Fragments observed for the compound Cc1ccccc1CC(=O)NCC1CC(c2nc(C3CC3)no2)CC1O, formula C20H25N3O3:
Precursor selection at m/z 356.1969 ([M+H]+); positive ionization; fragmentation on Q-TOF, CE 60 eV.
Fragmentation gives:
**Big peaks, > 30 %** 77.038 [C6H5+]	79.054 [C6H7+]	105.070 [C8H9+]
**Mid-size peaks, 5–30 %** 103.054 [C8H7+]	107.049
**Small peaks, ≤ 5 %** 122.061 [C7H8NO+]
Collision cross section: 188.9
